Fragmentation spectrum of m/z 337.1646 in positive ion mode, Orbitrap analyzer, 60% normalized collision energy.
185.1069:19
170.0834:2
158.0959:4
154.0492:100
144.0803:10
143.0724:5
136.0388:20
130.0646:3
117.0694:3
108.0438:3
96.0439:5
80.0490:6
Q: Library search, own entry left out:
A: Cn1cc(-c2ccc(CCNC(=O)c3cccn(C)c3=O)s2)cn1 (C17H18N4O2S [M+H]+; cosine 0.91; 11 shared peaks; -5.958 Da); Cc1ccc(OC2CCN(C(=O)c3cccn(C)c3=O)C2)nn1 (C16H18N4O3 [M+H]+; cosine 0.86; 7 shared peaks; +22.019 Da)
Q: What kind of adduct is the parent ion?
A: [M+H]+
Q: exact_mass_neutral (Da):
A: 336.1586
Q: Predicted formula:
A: C19H20N4O2
Q: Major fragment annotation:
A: 185.1069 C12H13N2+; 136.0388 C7H6NO2+; 80.0490 C5H6N+
Q: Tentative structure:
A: Cn1cc(-c2ccc(CCNC(=O)c3cccn(C)c3=O)cc2)cn1
